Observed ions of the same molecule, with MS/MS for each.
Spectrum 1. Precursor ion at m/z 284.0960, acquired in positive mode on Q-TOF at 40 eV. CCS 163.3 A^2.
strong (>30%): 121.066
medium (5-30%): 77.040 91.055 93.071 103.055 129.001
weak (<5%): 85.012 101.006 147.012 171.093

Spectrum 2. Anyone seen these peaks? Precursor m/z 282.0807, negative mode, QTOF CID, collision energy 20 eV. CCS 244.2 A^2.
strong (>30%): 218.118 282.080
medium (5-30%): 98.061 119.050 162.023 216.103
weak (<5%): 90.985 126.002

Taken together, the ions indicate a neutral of 283.0887 from 284.0960 as [M+H]+; 283.0880 from 282.0807 as [M-H]-.
{"formula": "C13H17NO4S", "fragments": "from the [M+H]+ precursor, 129.001 C5H5O2S+; 121.066 C8H9O+; 103.055 C8H7+; 93.071 C7H9+; 77.040 C6H5+", "smiles": "O=C(NCCc1ccccc1O)C1CCS(=O)(=O)C1"}
